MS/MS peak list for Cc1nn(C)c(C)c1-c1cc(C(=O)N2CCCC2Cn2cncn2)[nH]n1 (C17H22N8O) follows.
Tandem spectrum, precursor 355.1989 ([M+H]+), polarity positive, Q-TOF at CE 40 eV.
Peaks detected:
203.093[100] = C10H11N4O+; 286.167[51] = C15H20N5O+; 147.092[15]; 84.081[8] = C5H10N+; 132.068[5]; 148.089[5]; 175.089[5]; 221.104[2]; 106.065[2]
